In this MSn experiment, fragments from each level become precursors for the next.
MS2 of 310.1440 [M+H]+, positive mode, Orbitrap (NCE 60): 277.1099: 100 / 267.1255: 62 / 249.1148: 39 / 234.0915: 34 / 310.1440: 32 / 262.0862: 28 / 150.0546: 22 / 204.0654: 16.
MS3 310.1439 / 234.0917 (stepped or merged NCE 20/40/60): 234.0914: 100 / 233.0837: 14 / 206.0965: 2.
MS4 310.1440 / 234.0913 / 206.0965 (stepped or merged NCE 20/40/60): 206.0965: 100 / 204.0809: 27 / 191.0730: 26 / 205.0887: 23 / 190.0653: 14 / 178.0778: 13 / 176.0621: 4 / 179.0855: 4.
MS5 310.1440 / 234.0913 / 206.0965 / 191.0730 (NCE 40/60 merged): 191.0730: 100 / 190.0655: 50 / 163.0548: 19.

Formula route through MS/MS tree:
C19H20NO3+, minus C3H8O2 gives C16H12NO+, minus CO gives C15H12N+, minus CH3 gives C14H9N+
FORMULA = C19H19NO3
SMILES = COc1ccc2c(=O)c(-c3c(C)cc(C)cc3C)c(O)[nH]c2c1
